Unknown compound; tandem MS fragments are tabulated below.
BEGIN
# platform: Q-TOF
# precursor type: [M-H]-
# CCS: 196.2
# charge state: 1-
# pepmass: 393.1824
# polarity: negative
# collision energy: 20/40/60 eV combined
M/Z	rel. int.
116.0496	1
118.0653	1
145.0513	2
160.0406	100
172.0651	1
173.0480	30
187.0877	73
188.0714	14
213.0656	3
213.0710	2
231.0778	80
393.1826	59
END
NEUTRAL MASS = 394.1893
FRAGMENTS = 231.0778 C12H11N2O3-; 188.0714 C11H10NO2-; 187.0877 C11H11N2O-; 173.0480 C10H7NO2-; 160.0406 C9H6NO2-
FORMULA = C23H26N2O4
RDBE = 12
SMILES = Cc1ccc2c(c1)C(=O)N(C(C)C(=O)NCC(CC(C)O)c1ccccc1)C2=O
